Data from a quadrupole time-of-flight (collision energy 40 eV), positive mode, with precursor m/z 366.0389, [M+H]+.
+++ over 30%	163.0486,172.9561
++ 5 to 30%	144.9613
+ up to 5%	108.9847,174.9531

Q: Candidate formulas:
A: C14H12Cl2F3N3O (+1.8 ppm), C14H15Cl2F2N3S (-4.3 ppm), C10H4F5N7O3 (+5.6 ppm), C16H9F2NO7 (-8.5 ppm), C8H11ClF3N5O6 (-9.2 ppm); 140 CHNOPSFCl formulas within 10 ppm
Q: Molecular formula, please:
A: C14H12Cl2F3N3O
Q: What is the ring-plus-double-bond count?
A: 8
Q: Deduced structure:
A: CN(Cc1nccn1CC(F)(F)F)C(=O)c1cccc(Cl)c1Cl
